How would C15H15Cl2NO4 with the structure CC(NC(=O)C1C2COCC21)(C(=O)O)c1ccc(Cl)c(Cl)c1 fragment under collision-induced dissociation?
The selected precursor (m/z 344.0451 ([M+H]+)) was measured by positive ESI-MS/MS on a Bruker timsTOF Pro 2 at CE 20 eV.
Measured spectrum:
# 30-100%
111.044 [C6H7O2+]; 188.004 [C8H8Cl2N+]; 83.049 [C5H7O+]; 128.071 [C6H10NO2+]; 216.982 [C9H7Cl2O2+]
# 5-30%
344.046 [C15H16Cl2NO4+]
# 0-5%
170.976 [C8H5Cl2+]; 298.040 [C14H14Cl2NO2+]
